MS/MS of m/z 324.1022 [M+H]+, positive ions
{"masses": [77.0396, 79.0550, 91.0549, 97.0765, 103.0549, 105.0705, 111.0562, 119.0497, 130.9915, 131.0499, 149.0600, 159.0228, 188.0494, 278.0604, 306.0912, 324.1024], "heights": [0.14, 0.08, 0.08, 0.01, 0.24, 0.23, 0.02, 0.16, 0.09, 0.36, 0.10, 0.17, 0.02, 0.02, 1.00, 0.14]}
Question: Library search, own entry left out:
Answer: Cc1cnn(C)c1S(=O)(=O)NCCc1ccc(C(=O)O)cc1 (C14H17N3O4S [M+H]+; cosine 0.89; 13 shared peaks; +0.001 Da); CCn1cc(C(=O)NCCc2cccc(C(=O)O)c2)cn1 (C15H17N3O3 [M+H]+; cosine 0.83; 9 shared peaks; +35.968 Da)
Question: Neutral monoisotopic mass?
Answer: 323.0940
Question: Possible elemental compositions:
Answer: C6H17Cl2F2N9 (-0.9 ppm), C9H12F3N7O3 (-1.4 ppm), C11H15F6NO3 (-2.1 ppm), C14H17N3O4S (+2.9 ppm), C11H18F5NO2S (-9.0 ppm); 66 CHNOPSFCl formulas within 10 ppm
Question: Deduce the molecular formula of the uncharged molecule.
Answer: C14H17N3O4S
Question: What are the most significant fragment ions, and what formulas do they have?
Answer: 306.0912 C14H16N3O3S+, 131.0499 C9H7O+, 103.0549 C8H7+
Question: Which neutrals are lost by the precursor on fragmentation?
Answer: H2O (water) to 306.0912
Question: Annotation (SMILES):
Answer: CCn1nccc1S(=O)(=O)NCCc1ccc(C(=O)O)cc1
Question: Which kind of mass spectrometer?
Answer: Bruker timsTOF Pro 2
Question: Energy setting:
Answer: stepped 20/40/60 eV
Question: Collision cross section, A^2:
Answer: 162.4
